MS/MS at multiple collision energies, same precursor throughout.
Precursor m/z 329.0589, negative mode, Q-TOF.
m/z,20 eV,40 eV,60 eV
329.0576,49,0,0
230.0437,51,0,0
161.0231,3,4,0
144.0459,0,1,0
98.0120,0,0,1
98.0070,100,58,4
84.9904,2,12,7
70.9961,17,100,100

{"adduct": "[M-H-H2O]-", "formula": "C16H16N2O5S", "smiles": "COCc1nc(C(=O)NC(C(=O)O)c2ccc3c(c2)CCO3)cs1"}
